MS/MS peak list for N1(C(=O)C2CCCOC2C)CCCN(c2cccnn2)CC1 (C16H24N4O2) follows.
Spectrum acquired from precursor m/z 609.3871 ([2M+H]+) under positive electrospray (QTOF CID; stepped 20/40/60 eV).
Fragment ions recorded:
- [81.071, 23] C6H9+
- [99.080, 56] C6H11O+
- [122.070, 21] C6H8N3+
- [179.132, 173]
- [205.109, 33] C10H13N4O+
- [305.198, 1000] C16H25N4O2+
